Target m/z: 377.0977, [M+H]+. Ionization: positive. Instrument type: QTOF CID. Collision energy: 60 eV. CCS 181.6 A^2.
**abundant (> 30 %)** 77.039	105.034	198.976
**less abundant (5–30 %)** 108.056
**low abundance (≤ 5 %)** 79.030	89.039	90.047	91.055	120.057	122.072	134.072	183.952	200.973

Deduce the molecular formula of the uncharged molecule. C17H21BrN4O. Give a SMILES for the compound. COc1ccc(CNC2CCN(c3ncccn3)CC2)cc1Br.
